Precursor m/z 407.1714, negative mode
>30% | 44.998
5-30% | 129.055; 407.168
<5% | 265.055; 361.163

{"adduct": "[M+HCOO]-", "formula": "C20H26O6", "precursor_ion": "C21H27O8-", "fragments": "129.055 C6H9O3-, 44.998 CHO2-", "np_class": "Terpenoids / Diterpenoids / Colensane and Clerodane diterpenoids", "groups": "lactone; alcohol; furan", "smiles": "CC1CC(O)C2(CO)C(CO)=CCCC2C12CC(c1ccoc1)OC2=O", "main_family": "Lamiaceae", "instrument": "Orbitrap ID-X", "collision_energy": "merged NCE 15/20/60"}
